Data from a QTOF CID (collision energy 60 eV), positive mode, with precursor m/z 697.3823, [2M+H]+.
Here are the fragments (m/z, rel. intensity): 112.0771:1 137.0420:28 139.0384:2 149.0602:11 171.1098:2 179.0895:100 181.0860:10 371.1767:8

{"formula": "C19H28N2O2S", "smiles": "CC(=O)N1CCC(C(=O)NC(C)c2ccc(SC(C)C)cc2)CC1", "name": "1-acetyl-N-{1-[4-(propan-2-ylsulfanyl)phenyl]ethyl}piperidine-4-carboxamide"}
